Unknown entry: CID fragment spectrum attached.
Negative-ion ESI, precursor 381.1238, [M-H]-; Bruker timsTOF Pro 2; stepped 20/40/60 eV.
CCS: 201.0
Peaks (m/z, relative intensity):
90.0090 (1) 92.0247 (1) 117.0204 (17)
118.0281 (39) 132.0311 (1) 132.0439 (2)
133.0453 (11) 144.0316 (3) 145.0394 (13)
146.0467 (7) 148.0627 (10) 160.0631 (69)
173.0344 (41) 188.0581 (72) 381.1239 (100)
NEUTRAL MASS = 382.1309
FORMULA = C19H19ClN6O
GROUPS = amide; aniline nitrogen; benzene ring; imidazole; pyrimidine; aryl chloride
SMILES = [nH]1cnc2ncnc(N(C)CC(=O)N3CC=C(c4ccccc4Cl)CC3)c12
